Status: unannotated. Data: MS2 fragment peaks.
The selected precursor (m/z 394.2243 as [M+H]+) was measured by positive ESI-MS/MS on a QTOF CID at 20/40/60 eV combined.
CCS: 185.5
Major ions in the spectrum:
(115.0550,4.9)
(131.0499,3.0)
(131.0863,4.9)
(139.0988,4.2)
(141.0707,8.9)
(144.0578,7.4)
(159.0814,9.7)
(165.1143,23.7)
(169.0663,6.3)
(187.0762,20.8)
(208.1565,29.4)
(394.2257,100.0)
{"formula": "C22H27N5O2", "groups": "amide, aniline nitrogen, benzene ring, piperazine, pyrimidine", "smiles": "C1C(C(=O)N2CCN(c3ccnc(N(C)C)n3)CC2)C12CCOc1ccccc12"}
